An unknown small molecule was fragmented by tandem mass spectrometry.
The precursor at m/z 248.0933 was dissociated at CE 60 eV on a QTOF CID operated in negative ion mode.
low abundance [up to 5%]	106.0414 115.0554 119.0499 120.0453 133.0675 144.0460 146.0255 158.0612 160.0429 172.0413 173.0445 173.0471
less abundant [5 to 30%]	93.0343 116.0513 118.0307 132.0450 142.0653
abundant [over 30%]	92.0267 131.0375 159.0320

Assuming [M-H]-, subtracting the adduct gives 248.0933 + 1.0073 = 249.1006 Da for the neutral.
How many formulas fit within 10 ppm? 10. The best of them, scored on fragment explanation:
C13H15NO4 +1.9 ppm, 97%
C14H11N5 -3.5 ppm, 78%
C7H16N5O3P +6.0 ppm, 65%
C11H12FN5O -8.1 ppm, 98%
Fragment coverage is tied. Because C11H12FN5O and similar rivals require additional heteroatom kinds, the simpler C13H15NO4 is chosen (+1.9 ppm; RDBE 7).
Interpreting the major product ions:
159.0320 C9H5NO2-, loss of C4H9O2
132.0450 C8H6NO-, loss of C5H8O3
131.0375 C8H5NO-, loss of C5H9O3
93.0343 C6H5O-, loss of C7H9NO3
92.0267 C6H4O-, loss of C7H10NO3
Annotation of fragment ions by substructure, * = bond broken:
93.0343 *Oc1cccc(*)c1
92.0267 *Oc1cccc(*)c1
The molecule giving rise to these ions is COc1cccc(C(=O)N(CC(=O)O)C2CC2)c1 (C13H15NO4).
